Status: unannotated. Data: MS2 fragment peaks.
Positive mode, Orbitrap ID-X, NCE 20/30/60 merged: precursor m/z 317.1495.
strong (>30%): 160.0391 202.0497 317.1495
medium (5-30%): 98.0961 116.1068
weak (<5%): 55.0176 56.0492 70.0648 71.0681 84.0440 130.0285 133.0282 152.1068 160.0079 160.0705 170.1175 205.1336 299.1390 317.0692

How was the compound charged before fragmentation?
[M+H]+
Q: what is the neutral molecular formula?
C17H20N2O4
Tentative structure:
c1cccc2c1C(=O)N(CCC(=O)N1CC(C)OC(C)C1)C2=O
Q: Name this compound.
2-[3-(2,6-Dimethyl-morpholin-4-yl)-3-oxo-propyl]-isoindole-1,3-dione
